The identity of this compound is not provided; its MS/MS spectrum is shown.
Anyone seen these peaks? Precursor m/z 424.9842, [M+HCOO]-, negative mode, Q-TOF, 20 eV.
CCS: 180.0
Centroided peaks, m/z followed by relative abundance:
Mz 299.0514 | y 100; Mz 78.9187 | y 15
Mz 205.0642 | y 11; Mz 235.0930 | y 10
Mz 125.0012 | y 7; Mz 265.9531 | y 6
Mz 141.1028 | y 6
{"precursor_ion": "C13H18BrN2O5S2-", "formula": "C12H17BrN2O3S2", "rdbe": "5", "smiles": "CNC(=O)C1CCCCN1S(=O)(=O)c1cc(Br)sc1C", "name": "1-[(5-bromo-2-methylthiophen-3-yl)sulfonyl]-N-methylpiperidine-2-carboxamide"}
